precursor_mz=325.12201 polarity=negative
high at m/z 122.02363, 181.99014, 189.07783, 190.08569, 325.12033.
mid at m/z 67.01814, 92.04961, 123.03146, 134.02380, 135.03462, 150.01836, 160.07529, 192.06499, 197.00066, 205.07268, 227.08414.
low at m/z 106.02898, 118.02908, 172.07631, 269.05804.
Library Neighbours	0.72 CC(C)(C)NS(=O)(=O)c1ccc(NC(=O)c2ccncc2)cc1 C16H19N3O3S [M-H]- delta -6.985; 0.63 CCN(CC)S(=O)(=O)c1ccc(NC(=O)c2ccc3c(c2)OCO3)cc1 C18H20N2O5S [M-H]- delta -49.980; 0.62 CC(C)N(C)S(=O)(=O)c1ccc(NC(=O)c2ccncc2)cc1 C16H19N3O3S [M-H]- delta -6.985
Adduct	[M-H]-
Formula	C15H22N2O4S
Fragments	190.08569 C11H12NO2-; 189.07783 C11H11NO2-; 181.99014 C7H4NO3S-; 92.04961 C6H6N-; 67.01814 C4H3O-
Smiles	CC(C)(C)NS(=O)(=O)c1ccc(NC(=O)C2CCCO2)cc1
Instrument	Orbitrap ID-X
Collision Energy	NCE 45
